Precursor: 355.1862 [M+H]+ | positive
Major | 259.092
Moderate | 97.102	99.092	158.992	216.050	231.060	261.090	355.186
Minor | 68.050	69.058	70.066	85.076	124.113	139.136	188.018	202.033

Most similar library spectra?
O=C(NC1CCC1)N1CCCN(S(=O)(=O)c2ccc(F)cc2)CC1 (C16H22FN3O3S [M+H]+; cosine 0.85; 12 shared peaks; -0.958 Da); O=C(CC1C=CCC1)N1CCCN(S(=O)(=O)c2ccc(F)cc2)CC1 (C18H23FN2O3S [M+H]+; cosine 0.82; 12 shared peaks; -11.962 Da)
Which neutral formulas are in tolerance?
C23H24F2O (-1.7 ppm), C15H26ClF3N4 (-2.5 ppm), C18H27FN2O2S (+3.4 ppm), C10H24ClFN10O (-5.0 ppm), C15H31O7P (-5.1 ppm); 49 CHNOPSFCl formulas within 10 ppm
Provide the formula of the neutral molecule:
C18H27FN2O2S
SMILES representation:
CC1(C)CCC(N2CCCN(S(=O)(=O)c3ccc(F)cc3)CC2)C1
Instrument:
Bruker timsTOF Pro 2
Collision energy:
40 eV
CCS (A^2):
181.7
